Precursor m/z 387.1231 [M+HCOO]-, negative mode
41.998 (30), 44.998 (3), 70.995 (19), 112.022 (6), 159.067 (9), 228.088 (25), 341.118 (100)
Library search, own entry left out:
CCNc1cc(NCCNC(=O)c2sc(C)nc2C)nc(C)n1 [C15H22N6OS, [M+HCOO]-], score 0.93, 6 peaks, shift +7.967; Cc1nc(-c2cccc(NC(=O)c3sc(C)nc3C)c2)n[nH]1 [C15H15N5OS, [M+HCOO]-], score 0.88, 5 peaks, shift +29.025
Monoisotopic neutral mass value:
342.1263
Formulas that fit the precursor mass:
C9H20F5N4O2P (+1.4 ppm), C10H23ClN6O3S (+2.4 ppm), C16H15FN6O2 (+2.5 ppm), C16H18N6OS (-4.0 ppm); 40 CHNOPSFCl formulas within 5 ppm
Candidate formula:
C16H18N6OS
Fragment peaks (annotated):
341.118 C16H17N6OS-; 228.088 C11H10N5O-; 112.022 C5H6NS-; 41.998 CNO-
What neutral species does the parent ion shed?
CH2O2 (formic acid from the adduct) to 341.118
Candidate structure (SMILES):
Cc1nc(C)c(C(=O)NCCNc2cc(-n3cccc3)ncn2)s1
Which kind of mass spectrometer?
Orbitrap ID-X
Which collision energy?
merged NCE 15/20/60
